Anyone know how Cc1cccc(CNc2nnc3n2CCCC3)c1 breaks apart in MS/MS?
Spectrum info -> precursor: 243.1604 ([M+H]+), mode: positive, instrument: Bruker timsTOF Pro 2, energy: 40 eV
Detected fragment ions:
105.0701 999 (C8H9+), 103.0543 83 (C8H7+), 79.0543 123 (C6H7+), 77.0386 113 (C6H5+)
CCS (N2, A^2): 157.4
